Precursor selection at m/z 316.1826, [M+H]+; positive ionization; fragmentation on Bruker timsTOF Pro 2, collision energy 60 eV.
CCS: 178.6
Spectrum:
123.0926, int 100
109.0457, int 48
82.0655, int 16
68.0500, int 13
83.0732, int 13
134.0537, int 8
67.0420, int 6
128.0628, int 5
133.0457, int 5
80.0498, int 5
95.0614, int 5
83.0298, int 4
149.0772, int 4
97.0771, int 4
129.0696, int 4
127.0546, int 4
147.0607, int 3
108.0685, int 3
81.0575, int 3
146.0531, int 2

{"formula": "C18H22FN3O", "smiles": "Cc1n[nH]c(C)c1C(C)C(=O)N1CCCC1c1ccc(F)cc1", "name": "2-(3,5-dimethyl-1H-pyrazol-4-yl)-1-[2-(4-fluorophenyl)pyrrolidin-1-yl]propan-1-one"}
